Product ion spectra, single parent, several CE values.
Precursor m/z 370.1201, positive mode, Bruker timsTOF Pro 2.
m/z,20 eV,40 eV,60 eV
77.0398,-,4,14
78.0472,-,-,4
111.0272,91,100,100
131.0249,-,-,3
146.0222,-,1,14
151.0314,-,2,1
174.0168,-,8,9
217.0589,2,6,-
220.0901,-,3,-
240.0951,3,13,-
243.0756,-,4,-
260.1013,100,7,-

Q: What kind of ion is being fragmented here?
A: [M+H]+
Q: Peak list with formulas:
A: 260.1013 C11H13F3N3O+; 240.0951 C11H12F2N3O+; 146.0222 C6H3F3N+
Q: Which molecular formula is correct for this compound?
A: C17H18F3N3OS
Q: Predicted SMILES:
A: CC(c1ccsc1)N1CCN(C(=O)c2ccncc2C(F)(F)F)CC1
Q: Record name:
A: 1-[1-(thiophen-3-yl)ethyl]-4-[3-(trifluoromethyl)pyridine-4-carbonyl]piperazine
